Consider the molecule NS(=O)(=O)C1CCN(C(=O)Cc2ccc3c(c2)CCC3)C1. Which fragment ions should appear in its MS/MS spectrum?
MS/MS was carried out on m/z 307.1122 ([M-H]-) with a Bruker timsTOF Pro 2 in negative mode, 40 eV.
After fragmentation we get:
medium	78.974 [HNO2S-]
large	149.039 [C4H9N2O2S-], 79.982 [H2NO2S-]
Ion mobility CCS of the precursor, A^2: 178.4
